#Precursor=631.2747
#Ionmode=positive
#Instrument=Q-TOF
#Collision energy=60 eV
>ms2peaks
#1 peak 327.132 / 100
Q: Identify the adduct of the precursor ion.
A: [2M+Na]+
Q: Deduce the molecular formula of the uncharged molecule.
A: C16H20N2O4
